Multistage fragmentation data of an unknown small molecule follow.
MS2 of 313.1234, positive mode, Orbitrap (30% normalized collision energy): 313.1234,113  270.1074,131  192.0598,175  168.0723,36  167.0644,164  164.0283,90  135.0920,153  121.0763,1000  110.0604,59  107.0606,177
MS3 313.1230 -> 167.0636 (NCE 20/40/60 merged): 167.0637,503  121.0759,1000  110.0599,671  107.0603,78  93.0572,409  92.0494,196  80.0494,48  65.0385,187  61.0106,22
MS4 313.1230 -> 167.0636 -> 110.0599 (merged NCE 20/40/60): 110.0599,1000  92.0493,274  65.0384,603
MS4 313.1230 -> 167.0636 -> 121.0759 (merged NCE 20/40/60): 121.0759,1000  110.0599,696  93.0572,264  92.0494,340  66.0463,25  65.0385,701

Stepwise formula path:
C15H17N6S+ -(C7H6N4)-> C8H11N2S+ -(CH2S)-> C7H9N2+
Adduct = [M+H]+
Formula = C15H16N6S
Smiles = c1ccc(-n2nnnc2SCCNCc2ccccn2)cc1
